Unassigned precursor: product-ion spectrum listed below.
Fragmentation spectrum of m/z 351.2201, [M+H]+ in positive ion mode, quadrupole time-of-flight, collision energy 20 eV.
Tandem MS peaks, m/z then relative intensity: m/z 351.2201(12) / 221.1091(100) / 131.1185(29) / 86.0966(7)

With [M+H]+ as the ion type, we get M = 351.2201 - 1.0073 = 350.2128.
Mass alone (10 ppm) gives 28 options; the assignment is C18H27FN4O2, error +2.9 ppm, RDBE 7.
Main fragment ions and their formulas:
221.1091 C12H14FN2O+, loss of C6H14N2O
131.1185 C6H15N2O+, loss of C12H13FN2O
86.0966 C5H12N+, loss of C13H16FN3O2
Structural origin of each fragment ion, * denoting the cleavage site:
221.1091 *C(=O)NCC1CCN(c2ccc(F)cc2)C1
131.1185 *NC(C(N)=O)C(C)(C)C
86.0966 *NC(*)C(C)(C)C
In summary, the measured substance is CC(C)(C)C(NC(=O)NCC1CCN(c2ccc(F)cc2)C1)C(N)=O, of composition C18H27FN4O2.
